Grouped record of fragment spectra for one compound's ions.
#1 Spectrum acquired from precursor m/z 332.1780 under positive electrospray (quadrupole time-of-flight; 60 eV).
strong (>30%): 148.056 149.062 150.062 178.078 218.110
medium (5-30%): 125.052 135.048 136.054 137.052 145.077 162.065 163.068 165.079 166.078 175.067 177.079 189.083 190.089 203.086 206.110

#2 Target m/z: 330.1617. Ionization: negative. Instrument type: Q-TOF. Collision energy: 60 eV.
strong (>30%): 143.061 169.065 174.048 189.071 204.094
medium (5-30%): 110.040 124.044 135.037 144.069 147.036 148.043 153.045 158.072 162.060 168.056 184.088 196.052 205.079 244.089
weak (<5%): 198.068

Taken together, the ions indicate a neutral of 331.1707 from 332.1780 as [M+H]+; 331.1690 from 330.1617 as [M-H]-.
FORMULA	C18H22FN3O2
FRAGMENTS	from the [M+H]+ precursor, 218.110 C12H13FN3+, 206.110 C11H13FN3+, 190.089 C11H12NO2+, 189.083 C11H10FN2+, 148.056 C9H7FN+
SMILES	Cc1cc(C)n(-c2ccc(NC(=O)COC3CCCC3)cc2F)n1
